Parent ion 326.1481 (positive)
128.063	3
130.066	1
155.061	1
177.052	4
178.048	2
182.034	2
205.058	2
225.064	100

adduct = [M+H]+
formula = C16H18F3N3O
groups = secondary amine, benzene ring, pyrazole, trifluoromethyl
smiles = FC(F)(F)c1ccn(-c2ccc(CNC3CCOCC3)cc2)n1
name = N-({4-[3-(trifluoromethyl)-1H-pyrazol-1-yl]phenyl}methyl)oxan-4-amine
instrument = Bruker timsTOF Pro 2
collision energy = 40 eV
ccs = 184.6
